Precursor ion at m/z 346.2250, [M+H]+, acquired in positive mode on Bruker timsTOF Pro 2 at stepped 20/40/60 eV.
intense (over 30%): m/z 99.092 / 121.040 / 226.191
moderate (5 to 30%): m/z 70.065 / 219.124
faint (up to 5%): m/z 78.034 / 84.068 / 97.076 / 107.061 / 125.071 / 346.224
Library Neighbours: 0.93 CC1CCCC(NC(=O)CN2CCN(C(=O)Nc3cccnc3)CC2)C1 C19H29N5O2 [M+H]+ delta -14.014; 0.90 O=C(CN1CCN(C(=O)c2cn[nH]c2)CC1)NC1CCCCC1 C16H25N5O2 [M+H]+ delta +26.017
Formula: C18H27N5O2
Groups: amide; tertiary amine; urea; pyridine; piperidine; piperazine
Smiles: CC1CCCCN1C(=O)CN1CCN(C(=O)Nc2cccnc2)CC1
